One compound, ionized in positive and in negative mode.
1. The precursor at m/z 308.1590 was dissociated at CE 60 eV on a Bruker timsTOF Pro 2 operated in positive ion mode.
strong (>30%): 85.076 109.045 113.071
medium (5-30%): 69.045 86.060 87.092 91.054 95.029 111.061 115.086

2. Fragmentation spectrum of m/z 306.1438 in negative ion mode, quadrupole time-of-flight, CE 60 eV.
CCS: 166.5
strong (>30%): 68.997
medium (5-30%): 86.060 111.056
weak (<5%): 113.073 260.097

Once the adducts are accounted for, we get 307.1517 from 308.1590 as [M+H]+, 307.1511 from 306.1438 as [M-H]-.
Molecular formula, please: C13H20F3N3O2. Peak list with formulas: from the [M+H]+ precursor, 113.071 C5H9N2O+; 111.061 C7H8F+; 109.045 C7H6F+; 86.060 C4H8NO+; 85.076 C4H9N2+. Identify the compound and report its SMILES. CN1CCN(C(=O)NC(C2CCCC2)C(F)(F)F)CC1=O.
